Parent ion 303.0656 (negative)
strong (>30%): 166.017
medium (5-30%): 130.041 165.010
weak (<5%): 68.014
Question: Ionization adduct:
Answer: [M-H]-
Question: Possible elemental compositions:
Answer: C7H12F4N6OS (-0.2 ppm), C14H13ClN4O2 (+0.6 ppm), C9H14Cl2N8 (+3.4 ppm), C20H8N4 (-6.6 ppm), C7H15F3N6S2 (-7.5 ppm); 70 CHNOPSFCl formulas within 10 ppm
Question: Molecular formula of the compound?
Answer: C14H13ClN4O2
Question: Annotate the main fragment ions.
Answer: 166.017 C7H5ClN3-; 130.041 C7H4N3-; 68.014 C3H2NO-
Question: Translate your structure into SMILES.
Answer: CCn1c(NC(=O)Cc2ccon2)nc2cc(Cl)ccc21
Question: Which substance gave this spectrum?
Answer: N-(5-chloro-1-ethyl-1H-1,3-benzodiazol-2-yl)-2-(1,2-oxazol-3-yl)acetamide
Question: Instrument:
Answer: Bruker timsTOF Pro 2
Question: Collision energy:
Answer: 60 eV
Question: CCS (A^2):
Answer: 170.7
